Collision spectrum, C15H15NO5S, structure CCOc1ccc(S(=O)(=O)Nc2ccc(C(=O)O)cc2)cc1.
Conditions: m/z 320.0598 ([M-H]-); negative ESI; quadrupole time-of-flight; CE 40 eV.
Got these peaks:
247.030/100,
183.068/68,
182.061/16,
143.050/12,
108.021/6,
156.058/5,
227.058/4,
156.997/3,
155.989/3,
135.033/2
